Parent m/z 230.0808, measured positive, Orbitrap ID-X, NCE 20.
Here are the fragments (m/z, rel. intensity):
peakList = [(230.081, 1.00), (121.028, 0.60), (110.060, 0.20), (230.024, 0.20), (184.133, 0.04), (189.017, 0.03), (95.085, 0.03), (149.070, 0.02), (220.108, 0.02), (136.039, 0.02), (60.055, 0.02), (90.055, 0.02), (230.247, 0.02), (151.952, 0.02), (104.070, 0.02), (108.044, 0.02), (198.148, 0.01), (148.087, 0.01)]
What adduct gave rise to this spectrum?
[M+H]+
What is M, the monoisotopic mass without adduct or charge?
229.0739
What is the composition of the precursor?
C13H12NO3+
Q: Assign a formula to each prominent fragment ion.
121.028 C7H5O2+, 110.060 C6H8NO+
Looking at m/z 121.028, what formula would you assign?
C7H5O2+
Anyone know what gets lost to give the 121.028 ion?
C6H7NO
Proposed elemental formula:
C13H11NO3
Degree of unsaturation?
9
Chemical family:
Benzene and substituted derivatives / Anilides
Groups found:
amide, phenol, benzene ring
Structure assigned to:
osalmid
What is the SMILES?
O=C(Nc1ccc(O)cc1)c1ccccc1O
